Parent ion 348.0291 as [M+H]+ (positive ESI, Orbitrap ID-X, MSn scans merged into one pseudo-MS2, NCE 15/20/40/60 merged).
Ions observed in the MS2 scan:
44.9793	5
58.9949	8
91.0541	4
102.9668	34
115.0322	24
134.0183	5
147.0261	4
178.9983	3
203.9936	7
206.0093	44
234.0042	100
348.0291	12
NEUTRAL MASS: 347.0221
PRECURSOR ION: C15H14N3OS3+
FORMULA: C15H13N3OS3
RDBE: 11
SMILES: Cc1csc(NC(=O)CSc2nc(-c3ccccc3)cs2)n1
